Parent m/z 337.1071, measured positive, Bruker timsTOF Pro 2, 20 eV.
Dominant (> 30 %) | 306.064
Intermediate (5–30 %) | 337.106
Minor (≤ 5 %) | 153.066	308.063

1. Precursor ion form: [M+H]+
2. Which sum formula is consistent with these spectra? C15H17ClN4O3
3. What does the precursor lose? CH5N (methylamine) to 306.064
4. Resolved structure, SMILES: CNC(=O)c1cc(NC(=O)c2cnn(CCOC)c2)ccc1Cl
